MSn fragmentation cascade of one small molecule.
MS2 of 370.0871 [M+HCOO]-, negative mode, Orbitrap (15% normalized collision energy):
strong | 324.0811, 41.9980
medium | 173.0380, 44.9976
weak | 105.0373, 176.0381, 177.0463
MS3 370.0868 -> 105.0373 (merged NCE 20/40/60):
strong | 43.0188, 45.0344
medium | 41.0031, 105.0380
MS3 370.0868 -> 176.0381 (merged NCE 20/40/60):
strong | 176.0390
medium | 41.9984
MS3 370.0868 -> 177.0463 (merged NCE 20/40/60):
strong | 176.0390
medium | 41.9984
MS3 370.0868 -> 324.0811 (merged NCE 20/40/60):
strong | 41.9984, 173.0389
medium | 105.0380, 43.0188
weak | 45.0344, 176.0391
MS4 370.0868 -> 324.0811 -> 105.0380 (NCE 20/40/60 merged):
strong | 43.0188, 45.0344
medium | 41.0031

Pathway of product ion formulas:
C15H17FN3O5S- -(C11H8FN3O4)-> C4H9OS-
C15H17FN3O5S- -(CH2O2)-> C14H15FN3O3S- -(C10H6FN3O2)-> C4H9OS-
Suggest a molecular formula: C14H16FN3O3S
Proposed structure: CCOCCSc1nnc(CNC(=O)c2ccc(F)cc2)o1
